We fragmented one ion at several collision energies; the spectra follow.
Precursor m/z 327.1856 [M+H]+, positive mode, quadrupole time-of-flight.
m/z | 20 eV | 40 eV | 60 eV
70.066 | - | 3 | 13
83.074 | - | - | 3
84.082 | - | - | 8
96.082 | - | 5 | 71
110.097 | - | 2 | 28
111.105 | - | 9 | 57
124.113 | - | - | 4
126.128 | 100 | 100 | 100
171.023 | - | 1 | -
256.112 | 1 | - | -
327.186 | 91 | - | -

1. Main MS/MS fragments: 126.128 C8H16N+, 111.105 C7H13N+, 110.097 C7H12N+, 96.082 C6H10N+, 70.066 C4H8N+
2. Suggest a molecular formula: C15H26N4O2S
3. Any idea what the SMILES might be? N1(CC(C)(C)N(C)S(=O)(=O)c2cnc3n2CCC3)CCCC1
